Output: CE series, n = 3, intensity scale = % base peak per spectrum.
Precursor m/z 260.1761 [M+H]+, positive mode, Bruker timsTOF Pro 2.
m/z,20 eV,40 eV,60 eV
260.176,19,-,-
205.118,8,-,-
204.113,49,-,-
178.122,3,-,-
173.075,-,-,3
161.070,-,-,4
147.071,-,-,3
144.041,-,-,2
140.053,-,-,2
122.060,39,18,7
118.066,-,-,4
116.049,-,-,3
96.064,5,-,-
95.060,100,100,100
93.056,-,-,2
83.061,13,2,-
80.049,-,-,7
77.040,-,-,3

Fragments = 204.113 C11H14N3O+, 122.060 C7H8NO+, 95.060 C5H7N2+, 83.061 C4H7N2+
Formula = C15H21N3O
Smiles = CCC(C)Oc1cccc(NCc2cnn(C)c2)c1
